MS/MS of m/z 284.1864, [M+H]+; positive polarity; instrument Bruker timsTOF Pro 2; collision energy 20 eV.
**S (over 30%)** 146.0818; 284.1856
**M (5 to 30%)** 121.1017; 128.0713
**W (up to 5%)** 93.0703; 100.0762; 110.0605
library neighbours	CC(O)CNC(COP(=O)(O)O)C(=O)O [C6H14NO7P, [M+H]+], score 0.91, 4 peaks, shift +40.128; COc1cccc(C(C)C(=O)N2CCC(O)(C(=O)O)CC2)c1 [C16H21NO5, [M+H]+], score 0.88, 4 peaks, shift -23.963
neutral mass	283.1784
candidate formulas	C15H25NO4 (+2.7 ppm), C10H26ClN5O2 (+5.7 ppm), C16H26FNS (+7.5 ppm); 11 CHNOPSFCl formulas within 10 ppm
formula	C15H25NO4
smiles	O=C(CCCC1CCCC1)N1CCC(O)(C(=O)O)CC1
